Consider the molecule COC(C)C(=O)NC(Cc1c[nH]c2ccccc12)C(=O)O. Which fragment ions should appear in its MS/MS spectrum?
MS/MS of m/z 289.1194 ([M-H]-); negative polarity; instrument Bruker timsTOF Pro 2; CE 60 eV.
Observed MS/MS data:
110.0236	87
116.0504	999
130.0677	101
142.0675	110
157.0777	119
